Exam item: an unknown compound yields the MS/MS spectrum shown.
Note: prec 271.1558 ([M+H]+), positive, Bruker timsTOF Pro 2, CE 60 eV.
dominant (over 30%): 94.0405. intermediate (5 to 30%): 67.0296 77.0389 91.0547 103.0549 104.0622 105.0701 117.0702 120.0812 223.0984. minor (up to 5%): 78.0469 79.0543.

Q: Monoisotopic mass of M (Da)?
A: 270.1481
Q: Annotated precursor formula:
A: C15H19N4O+
Q: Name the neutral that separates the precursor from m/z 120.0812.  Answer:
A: C7H9N3O
Q: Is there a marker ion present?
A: 91.0547 = benzyl/tropylium, 77.0389 = phenyl
Q: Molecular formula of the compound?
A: C15H18N4O
Q: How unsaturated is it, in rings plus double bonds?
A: 9
Q: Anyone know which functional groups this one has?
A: amide; benzene ring
Q: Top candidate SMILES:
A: CCC(C)c1ccc(NC(=O)c2nccnc2N)cc1
